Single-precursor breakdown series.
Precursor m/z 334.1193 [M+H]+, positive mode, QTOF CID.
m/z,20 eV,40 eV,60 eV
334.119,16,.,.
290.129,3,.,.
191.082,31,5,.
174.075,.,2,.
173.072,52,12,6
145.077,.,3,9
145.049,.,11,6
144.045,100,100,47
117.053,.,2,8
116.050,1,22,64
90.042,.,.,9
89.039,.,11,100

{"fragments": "191.082 C10H11N2O2+; 173.072 C10H9N2O+; 144.045 C9H6NO+; 116.050 C8H6N+", "formula": "C19H15N3O3", "smiles": "c1ccc2[nH]c(C(=O)OCc3cc(=O)n4c(C)cccc4n3)cc2c1"}
